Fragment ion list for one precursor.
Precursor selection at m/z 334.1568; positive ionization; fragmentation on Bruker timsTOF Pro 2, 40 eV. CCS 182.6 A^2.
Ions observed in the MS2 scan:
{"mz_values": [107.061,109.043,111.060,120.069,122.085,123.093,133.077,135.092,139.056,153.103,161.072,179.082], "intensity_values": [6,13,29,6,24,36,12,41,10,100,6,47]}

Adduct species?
[M+H]+
Mass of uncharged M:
333.1489
What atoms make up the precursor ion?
C17H21FN3O3+
Which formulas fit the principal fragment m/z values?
139.056 C8H8FO+, 111.060 C7H8F+, 109.043 C7H6F+
The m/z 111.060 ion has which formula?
C7H8F+
Which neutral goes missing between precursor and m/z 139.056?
C9H13N3O2
Key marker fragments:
109.043 = fluorobenzyl
Q: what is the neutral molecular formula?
C17H20FN3O3
Total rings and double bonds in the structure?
9
Identify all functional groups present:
amide; alcohol; benzene ring; imidazole; aryl fluoride
Connectivity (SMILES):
O1CCC(C(=O)NCc2ccc(CO)c(F)c2)C1c1nccn1C
